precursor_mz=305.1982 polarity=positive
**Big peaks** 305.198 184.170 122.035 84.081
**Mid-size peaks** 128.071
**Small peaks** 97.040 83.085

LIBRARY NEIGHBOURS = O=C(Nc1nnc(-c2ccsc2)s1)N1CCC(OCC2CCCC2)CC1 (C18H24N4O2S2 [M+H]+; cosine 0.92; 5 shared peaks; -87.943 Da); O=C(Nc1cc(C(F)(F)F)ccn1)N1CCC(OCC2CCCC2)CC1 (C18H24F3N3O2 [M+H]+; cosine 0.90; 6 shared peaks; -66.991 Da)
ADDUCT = [M+H]+
FORMULA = C16H24N4O2
PRECURSOR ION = C16H25N4O2+
GROUPS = urea; piperidine; pyrimidine
SMILES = O=C(Nc1ccncn1)N1CCC(OCC2CCCC2)CC1
INSTRUMENT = Bruker timsTOF Pro 2
COLLISION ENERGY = 20 eV
CCS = 186.6
